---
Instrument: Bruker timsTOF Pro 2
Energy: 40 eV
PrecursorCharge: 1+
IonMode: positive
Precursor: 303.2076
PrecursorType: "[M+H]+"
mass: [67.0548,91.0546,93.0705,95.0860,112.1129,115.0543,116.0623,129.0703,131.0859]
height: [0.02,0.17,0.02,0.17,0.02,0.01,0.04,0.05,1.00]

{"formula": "C18H26N2O2", "groups": "alcohol, urea, benzene ring", "smiles": "O=C(NC1CCC(CO)CC1)NC1CCc2ccccc2C1"}
